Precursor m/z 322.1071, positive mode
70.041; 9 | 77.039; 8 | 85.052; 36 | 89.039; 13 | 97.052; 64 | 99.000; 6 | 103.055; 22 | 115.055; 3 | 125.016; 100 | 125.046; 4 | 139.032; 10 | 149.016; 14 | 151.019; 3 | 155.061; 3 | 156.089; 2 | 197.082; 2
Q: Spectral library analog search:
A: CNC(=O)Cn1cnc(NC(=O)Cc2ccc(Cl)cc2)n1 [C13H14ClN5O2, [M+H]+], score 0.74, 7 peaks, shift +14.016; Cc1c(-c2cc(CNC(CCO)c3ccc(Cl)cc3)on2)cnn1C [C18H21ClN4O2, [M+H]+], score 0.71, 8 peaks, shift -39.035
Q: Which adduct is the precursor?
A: [M+H]+
Q: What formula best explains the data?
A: C14H16ClN5O2
Q: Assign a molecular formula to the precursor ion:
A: C14H17ClN5O2+
Q: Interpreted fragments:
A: 149.016 C9H6Cl+; 139.032 C8H8Cl+; 125.016 C7H6Cl+; 103.055 C8H7+; 97.052 C3H5N4+; 89.039 C7H5+; 85.052 C2H5N4+; 70.041 C2H4N3+
Q: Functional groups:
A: amide, benzene ring, aryl chloride
Q: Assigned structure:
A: CNC(=O)Cn1cnc(NC(=O)CCc2ccc(Cl)cc2)n1
Q: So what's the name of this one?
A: 3-(4-chlorophenyl)-N-{1-[(methylcarbamoyl)methyl]-1H-1,2,4-triazol-3-yl}propanamide
Q: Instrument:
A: Bruker timsTOF Pro 2
Q: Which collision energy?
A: 60 eV
Q: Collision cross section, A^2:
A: 171.1
